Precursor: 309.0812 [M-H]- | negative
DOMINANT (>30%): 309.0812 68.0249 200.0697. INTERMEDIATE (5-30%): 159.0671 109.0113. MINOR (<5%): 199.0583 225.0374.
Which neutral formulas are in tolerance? C16H14N4OS (-1.1 ppm), C12H20Cl2F4 (+2.1 ppm), C10H17Cl2FN6 (+2.9 ppm), C13H15FN4O2S (-4.8 ppm), C9H16F5N2O2P (+4.9 ppm); 29 CHNOPSFCl formulas within 5 ppm. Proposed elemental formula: C16H14N4OS. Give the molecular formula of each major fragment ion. 200.0697 C10H8N4O-, 199.0583 C13H11S-, 109.0113 C6H5S-, 68.0249 C2H2N3-. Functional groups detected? amide; thioether; benzene ring. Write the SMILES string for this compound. O=C(Nn1cnnc1)C(Sc1ccccc1)c1ccccc1. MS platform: Orbitrap ID-X. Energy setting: NCE 20.
